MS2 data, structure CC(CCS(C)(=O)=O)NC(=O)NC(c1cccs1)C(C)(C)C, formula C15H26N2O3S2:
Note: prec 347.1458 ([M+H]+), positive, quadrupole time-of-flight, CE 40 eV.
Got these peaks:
{"mz": [153.0739, 111.0266, 97.0108, 81.0005, 86.0964, 135.0478, 69.0700, 152.0749], "rel": [100, 62, 57, 29, 19, 12, 9, 9]}
CCS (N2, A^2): 178.1
